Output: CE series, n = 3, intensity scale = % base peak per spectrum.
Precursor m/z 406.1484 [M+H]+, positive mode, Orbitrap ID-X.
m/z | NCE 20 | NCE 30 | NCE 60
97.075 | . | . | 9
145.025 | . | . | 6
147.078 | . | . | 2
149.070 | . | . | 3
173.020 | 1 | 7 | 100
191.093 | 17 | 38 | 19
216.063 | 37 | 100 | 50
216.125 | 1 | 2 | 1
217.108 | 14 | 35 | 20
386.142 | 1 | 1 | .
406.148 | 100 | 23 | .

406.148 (C19H19F3N5O2+) is most intense at low collision energy but is overtaken by 173.020 (C8H4F3O+) at high collision energy.
Elemental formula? C19H18F3N5O2. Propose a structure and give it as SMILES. Cc1cc(C)n(-c2ccc(=O)n(CCNC(=O)c3cccc(C(F)(F)F)c3)n2)n1.
